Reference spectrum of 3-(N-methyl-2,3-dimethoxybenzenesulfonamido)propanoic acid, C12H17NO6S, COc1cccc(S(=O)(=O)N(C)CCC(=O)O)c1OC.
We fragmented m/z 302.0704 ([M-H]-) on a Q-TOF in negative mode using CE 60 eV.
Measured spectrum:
{63.9638, 27%}
{64.9699, 25%}
{91.9809, 6%}
{92.0266, 49%}
{93.0351, 36%}
{93.9969, 19%}
{107.0507, 5%}
{108.0224, 100%}
{109.0302, 36%}
{121.0312, 14%}
{122.0378, 29%}
{123.0085, 53%}
{137.0255, 7%}
{155.9897, 7%}
{171.0124, 5%}
{187.0049, 5%}
